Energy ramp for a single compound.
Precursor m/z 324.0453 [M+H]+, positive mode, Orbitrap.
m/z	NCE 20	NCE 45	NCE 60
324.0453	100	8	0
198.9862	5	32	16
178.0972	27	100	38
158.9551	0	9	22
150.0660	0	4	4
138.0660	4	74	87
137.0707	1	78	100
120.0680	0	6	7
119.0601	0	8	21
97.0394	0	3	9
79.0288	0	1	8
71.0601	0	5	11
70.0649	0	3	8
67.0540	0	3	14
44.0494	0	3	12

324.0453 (C12H15BrN5O+) rules the low-energy spectrum, and 137.0707 (C7H9N2O+) rules the high-energy one.
{"fragments": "198.9862 C7H8BrN2+, 178.0972 C9H12N3O+, 158.9551 C4H4BrN2+, 138.0660 C6H8N3O+, 137.0707 C7H9N2O+, 119.0601 C7H7N2+, 44.0494 C2H6N+", "formula": "C12H14BrN5O", "smiles": "COc1cc(N2CC(Cn3cc(Br)cn3)C2)ncn1", "name": "4-{3-[(4-bromo-1H-pyrazol-1-yl)methyl]azetidin-1-yl}-6-methoxypyrimidine"}
